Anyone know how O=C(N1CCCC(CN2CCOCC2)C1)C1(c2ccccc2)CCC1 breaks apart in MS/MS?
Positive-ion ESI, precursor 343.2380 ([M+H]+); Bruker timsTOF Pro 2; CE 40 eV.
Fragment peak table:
343.2393=6
315.2065=3
131.0859=100
129.0700=3
116.0620=2
103.0544=19
100.0759=6
98.0966=2
91.0544=10
Ion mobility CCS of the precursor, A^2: 178.4
